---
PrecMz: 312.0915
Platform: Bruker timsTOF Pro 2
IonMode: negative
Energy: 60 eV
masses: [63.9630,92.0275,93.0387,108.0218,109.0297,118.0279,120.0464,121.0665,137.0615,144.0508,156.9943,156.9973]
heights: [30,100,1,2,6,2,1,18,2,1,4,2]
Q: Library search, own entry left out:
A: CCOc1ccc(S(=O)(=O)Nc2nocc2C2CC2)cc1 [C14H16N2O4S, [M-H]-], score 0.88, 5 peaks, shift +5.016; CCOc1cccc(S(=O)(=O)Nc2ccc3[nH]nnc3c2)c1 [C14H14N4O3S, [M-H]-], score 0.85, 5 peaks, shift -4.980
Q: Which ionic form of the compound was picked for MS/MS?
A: [M-H]-
Q: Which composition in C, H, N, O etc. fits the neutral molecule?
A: C14H19NO5S
Q: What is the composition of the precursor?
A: C14H18NO5S-
Q: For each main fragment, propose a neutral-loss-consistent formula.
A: 121.0665 C8H9O-; 109.0297 C6H5O2-; 92.0275 C6H4O-; 63.9630 O2S-
Q: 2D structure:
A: CCOc1cccc(S(=O)(=O)N(CC)C2(C(=O)O)CC2)c1
